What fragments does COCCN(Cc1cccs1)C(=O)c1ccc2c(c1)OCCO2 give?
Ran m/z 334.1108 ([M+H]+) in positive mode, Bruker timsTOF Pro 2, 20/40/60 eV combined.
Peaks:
- 97.0110	100
- 163.0399	35
- 107.0133	6
- 135.0448	6
- 99.0067	5
CCS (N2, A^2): 173.8
